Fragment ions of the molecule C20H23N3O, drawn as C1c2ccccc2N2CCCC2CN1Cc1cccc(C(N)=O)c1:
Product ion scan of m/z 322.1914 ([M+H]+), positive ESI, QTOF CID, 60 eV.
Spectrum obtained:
160.113:999 118.065:562 91.054:506 158.096:223 130.066:193 156.081:172 134.060:165 117.058:157 131.073:137 157.088:126 106.065:112 144.081:88 132.080:69 145.086:62 143.073:59 77.038:46
CCS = 179.7
